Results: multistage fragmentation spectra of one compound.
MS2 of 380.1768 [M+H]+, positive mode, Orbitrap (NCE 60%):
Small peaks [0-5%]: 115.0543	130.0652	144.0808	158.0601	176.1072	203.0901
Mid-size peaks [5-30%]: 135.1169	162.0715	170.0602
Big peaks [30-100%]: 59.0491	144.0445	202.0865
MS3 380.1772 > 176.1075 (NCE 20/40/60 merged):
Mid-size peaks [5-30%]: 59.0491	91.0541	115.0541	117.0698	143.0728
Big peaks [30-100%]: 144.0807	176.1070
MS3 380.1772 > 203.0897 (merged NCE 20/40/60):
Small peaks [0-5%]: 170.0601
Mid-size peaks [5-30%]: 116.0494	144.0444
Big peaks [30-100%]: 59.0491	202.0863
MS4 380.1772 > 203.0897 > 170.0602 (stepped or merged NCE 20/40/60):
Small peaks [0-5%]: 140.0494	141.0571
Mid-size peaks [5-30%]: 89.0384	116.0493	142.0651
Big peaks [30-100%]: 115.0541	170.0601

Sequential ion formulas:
C22H23FN3O2+ -(C11H9FN2O)-> C11H14NO+
FORMULA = C22H22FN3O2
SMILES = COCCn1cc(C(=O)NCCc2c[nH]c3ccc(F)cc23)c2ccccc21
